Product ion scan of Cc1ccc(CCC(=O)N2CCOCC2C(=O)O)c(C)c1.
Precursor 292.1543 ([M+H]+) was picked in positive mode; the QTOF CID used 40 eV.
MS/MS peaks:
86.061[321][C4H8NO+] 91.055[71][C7H7+] 119.086[999][C9H11+] 132.066[99][C5H10NO3+] 133.102[108][C10H13+]
Ion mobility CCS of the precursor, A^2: 168.1
